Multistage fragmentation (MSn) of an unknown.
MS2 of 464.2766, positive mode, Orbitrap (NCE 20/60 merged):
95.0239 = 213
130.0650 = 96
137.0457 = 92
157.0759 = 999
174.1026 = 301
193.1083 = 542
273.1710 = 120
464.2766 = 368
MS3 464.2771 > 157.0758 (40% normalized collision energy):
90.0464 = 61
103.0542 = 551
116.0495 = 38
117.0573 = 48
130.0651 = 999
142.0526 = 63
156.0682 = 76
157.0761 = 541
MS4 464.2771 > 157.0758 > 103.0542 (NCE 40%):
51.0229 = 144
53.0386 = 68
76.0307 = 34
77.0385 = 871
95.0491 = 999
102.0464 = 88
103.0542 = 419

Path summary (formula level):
C25H34N7O2+ -(C15H25N5O2)-> C10H9N2+ -(C2H2N2)-> C8H7+
- Which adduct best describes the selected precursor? [M+H]+
- Formula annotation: C25H33N7O2
- Annotated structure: CCCCNc1ncc(C(=O)NCc2ccc(-n3ccnc3)cc2)c(NC2CCC(O)CC2)n1
